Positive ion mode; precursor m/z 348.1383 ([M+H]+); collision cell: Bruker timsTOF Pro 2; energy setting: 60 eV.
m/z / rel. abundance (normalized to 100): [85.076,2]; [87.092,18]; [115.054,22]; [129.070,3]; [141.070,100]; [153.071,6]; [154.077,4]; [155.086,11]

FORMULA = C17H21N3O3S
SMILES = NS(=O)(=O)N1CCN(C(=O)CCc2ccc3ccccc3c2)CC1
